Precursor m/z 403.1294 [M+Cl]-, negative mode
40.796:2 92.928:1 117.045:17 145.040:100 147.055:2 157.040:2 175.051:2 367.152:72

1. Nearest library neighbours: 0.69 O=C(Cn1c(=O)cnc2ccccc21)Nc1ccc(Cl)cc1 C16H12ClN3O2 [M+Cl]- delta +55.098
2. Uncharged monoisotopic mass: 368.1597
3. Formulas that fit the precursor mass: C10H22ClFN10O2 (+0.1 ppm), C16H29ClO7 (-0.5 ppm), C18H20N6O3 (+0.8 ppm), C12H21N10O2P (+3.6 ppm), C16H25N4O4P (-3.6 ppm); 40 CHNOPSFCl formulas within 5 ppm
4. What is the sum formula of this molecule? C18H20N6O3
5. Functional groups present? amide, alcohol, benzene ring, piperazine, imidazole, pyrimidine
6. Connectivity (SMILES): O=C(C(O)C(O)c1nc2ccccc2[nH]1)N1CCN(c2ncccn2)CC1
7. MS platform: Orbitrap ID-X
8. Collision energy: merged NCE 15/20/60
